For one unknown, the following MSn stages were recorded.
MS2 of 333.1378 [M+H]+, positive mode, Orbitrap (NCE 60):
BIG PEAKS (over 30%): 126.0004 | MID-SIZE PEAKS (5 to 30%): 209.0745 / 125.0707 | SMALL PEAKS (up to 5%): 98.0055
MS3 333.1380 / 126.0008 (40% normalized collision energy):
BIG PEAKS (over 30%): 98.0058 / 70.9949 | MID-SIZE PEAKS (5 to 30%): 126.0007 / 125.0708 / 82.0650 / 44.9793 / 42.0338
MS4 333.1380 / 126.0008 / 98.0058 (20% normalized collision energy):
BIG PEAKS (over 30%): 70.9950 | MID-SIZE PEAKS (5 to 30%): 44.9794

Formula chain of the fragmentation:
C16H21N4O2S+, minus C11H17N3O gives C5H4NOS+, minus CO gives C4H4NS+
{"formula": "C16H20N4O2S", "smiles": "Cc1cc(C)nc(OC2CCCN(C(=O)c3scnc3C)C2)n1"}
